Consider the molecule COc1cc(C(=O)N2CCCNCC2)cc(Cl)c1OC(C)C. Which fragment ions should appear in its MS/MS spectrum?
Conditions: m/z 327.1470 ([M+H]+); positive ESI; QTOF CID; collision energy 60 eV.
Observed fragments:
72.9845[4] / 79.0183[24] (C5H3O+) / 85.9923[35] / 88.9797[9] / 93.0341[6] (C6H5O+) / 94.0420[24] / 99.0003[23] / 101.0156[6] / 106.0052[5] / 111.0003[15] (C6H4Cl+) / 113.9876[36] / 129.0111[78] (C6H6ClO+) / 141.9826[74] / 157.0060[79] (C7H6ClO2+) / 169.9768[7] / 185.0014[100] (C8H6ClO3+)
Collision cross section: 184.9
